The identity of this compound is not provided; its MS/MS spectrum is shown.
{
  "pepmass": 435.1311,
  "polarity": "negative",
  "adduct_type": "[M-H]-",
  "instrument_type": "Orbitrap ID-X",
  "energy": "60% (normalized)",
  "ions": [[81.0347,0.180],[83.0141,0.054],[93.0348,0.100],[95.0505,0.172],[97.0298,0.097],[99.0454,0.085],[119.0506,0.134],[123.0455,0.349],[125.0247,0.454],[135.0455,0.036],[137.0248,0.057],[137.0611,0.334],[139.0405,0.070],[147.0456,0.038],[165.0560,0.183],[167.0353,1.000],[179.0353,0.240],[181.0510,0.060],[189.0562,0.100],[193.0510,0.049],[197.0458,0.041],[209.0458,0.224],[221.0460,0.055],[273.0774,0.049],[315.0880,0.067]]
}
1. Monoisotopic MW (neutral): 436.1369
2. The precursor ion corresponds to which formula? C21H23O10-
3. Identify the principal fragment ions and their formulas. 209.0458 C10H9O5-; 179.0353 C9H7O4-; 167.0353 C8H7O4-; 165.0560 C9H9O3-; 137.0611 C8H9O2-; 125.0247 C6H5O3-; 123.0455 C7H7O2-; 81.0347 C5H5O-
4. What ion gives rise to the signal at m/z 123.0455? C7H7O2-
5. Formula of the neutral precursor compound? C21H24O10
6. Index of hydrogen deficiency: 10
7. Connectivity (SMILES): C(O)C1OC(c2c(O)cc(O)c(C(=O)CCc3ccc(O)cc3)c2O)C(O)C(O)C1O
8. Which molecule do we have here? Nothofagin
